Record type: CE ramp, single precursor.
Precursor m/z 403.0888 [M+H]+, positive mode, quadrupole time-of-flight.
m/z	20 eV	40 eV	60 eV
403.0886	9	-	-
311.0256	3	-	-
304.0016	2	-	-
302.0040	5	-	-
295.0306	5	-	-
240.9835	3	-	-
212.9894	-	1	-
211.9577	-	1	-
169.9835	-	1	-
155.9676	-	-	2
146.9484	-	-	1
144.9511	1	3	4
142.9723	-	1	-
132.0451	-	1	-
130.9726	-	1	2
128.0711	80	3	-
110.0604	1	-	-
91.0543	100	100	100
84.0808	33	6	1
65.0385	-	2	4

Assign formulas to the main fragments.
128.0711 C6H10NO2+; 91.0543 C7H7+; 84.0808 C5H10N+
So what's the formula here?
C20H19ClN2O3S
Molecular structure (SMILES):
O=C(c1cc(-c2ccc(Cl)s2)on1)N1CCC(OCc2ccccc2)CC1
